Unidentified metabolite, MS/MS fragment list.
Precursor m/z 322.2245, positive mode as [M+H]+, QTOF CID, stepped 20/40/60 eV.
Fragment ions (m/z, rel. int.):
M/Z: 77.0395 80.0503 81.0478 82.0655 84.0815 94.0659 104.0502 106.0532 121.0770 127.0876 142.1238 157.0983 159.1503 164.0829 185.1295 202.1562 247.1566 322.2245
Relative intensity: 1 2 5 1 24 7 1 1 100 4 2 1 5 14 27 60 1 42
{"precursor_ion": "C16H28N5O2+", "formula": "C16H27N5O2", "smiles": "CC1C(N(C)CCO)CCN1C(=O)NC1CCCn2nccc21"}
